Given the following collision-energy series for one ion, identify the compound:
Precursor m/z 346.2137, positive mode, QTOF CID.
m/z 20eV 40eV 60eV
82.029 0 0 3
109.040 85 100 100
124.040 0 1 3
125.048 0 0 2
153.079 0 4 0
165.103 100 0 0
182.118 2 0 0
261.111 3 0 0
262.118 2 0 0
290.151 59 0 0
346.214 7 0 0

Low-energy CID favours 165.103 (C9H13N2O+), whereas high-energy CID favours 109.040 (C5H5N2O+).
{"adduct": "[M+H]+", "fragments": "290.151 C15H20N3O3+; 165.103 C9H13N2O+; 109.040 C5H5N2O+", "formula": "C19H27N3O3", "smiles": "CCOc1ccc(OCC)c(NC(=O)c2cnn(C(C)(C)C)c2C)c1"}
